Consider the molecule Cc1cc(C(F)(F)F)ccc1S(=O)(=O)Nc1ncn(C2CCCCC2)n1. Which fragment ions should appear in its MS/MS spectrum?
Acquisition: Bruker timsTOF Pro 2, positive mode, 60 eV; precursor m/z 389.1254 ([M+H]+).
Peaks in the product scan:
#Product m/z|Abundance|ion
84.044|896|
109.045|392|
114.000|47|
132.069|41|C8H8N2+
139.036|56|
141.052|52|
145.026|50|C7H4F3+
146.997|28|C2H3N4O2S+
159.042|999|C8H6F3+
166.047|51|
174.052|58|
181.058|31|
184.038|68|
185.045|63|
187.048|515|
197.032|73|
201.064|43|
214.060|108|
239.054|225|
241.069|188|
Ion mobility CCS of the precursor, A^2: 191.5
